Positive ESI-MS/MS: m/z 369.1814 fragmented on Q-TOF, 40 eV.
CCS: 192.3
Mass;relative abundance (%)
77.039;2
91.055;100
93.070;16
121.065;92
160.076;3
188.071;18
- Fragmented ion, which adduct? [M+H]+
- Mass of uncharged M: 368.1736
- Write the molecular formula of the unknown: C21H24N2O4
- Annotated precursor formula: C21H25N2O4+
- Are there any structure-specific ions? 91.055 = benzyl/tropylium
- What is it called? N-(2-hydroxyethyl)-N-[(2-methoxyphenyl)methyl]-3,3-dimethyl-2-oxo-2,3-dihydro-1H-indole-6-carboxamide
- Canonical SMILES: C1(C)(C)C(=O)Nc2cc(C(=O)N(CCO)Cc3ccccc3OC)ccc21
